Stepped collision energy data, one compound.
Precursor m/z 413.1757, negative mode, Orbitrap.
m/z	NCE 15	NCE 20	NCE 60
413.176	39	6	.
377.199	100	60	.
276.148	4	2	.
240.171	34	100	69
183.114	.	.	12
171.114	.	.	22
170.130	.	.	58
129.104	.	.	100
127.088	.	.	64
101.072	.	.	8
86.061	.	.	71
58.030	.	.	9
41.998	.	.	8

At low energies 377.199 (C19H26FN4O3-) dominates the spectrum; 129.104 (C6H13N2O-) does so at high energies.
Adduct	[M+Cl]-
Fragments	377.199 C19H26FN4O3-, 240.171 C12H22N3O2-, 183.114 C9H15N2O2-, 171.114 C8H15N2O2-, 170.130 C8H16N3O-, 129.104 C6H13N2O-, 127.088 C6H11N2O-, 86.061 C4H8NO-
Formula	C19H27FN4O3
Smiles	CC(C)C(=O)NCCNC(=O)C1CCCN(C(=O)Nc2ccccc2F)C1
